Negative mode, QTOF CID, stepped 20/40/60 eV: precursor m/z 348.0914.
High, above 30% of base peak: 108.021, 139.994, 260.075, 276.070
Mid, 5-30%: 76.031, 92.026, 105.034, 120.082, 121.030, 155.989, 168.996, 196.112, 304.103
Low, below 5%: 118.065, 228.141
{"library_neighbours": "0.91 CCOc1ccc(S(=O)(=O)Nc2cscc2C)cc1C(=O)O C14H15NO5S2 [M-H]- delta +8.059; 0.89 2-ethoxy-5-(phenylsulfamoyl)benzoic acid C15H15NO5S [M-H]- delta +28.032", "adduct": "[M-H]-", "formula": "C17H19NO5S", "fragments": "276.070 C14H14NO3S-; 260.075 C14H14NO2S-; 168.996 C7H5O3S-; 139.994 C6H4O2S-; 121.030 C7H5O2-; 120.082 C8H10N-; 108.021 C6H4O2-; 92.026 C6H4O-", "groups": "carboxylic acid, aniline nitrogen, sulfonamide, benzene ring", "smiles": "CCOc1ccc(S(=O)(=O)N(CC)c2ccccc2)cc1C(=O)O"}
